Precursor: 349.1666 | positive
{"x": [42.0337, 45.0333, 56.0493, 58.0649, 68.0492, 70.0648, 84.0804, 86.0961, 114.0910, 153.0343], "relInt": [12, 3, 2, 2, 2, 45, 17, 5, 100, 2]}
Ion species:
[M+H]+
Top-ranked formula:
C17H21FN4O3
Suggested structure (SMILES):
COc1ccc(F)cc1C(=O)Nc1cnn(CCN2CCOCC2)c1
Instrument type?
Orbitrap ID-X
Energy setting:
NCE 60
